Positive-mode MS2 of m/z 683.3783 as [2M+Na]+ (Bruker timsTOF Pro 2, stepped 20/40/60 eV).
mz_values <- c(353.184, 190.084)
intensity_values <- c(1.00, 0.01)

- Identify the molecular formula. C19H26N2O3
- Parent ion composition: C38H52N4NaO6+
- Determine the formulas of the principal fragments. 353.184 C19H26N2NaO3+
- Canonical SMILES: COc1cccc(C2(NC(=O)CN3CCCCCCC3=O)CC2)c1
